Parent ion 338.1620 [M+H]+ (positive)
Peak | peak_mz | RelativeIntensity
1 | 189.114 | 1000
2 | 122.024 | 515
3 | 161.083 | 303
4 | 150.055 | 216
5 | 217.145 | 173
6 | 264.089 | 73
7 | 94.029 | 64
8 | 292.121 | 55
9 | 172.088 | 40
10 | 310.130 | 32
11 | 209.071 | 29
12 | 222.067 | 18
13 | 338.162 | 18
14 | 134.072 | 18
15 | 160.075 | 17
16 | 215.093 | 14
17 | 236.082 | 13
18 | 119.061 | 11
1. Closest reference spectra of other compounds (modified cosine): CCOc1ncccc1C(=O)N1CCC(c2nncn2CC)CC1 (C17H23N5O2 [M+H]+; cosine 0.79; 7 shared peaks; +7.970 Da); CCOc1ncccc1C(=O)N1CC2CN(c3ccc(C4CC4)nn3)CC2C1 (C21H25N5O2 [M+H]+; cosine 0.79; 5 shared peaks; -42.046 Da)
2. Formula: C18H19N5O2
3. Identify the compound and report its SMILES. CCOc1ncccc1C(=O)Nc1cccc(-c2nncn2CC)c1
4. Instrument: Bruker timsTOF Pro 2
5. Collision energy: 40 eV
6. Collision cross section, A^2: 183.7
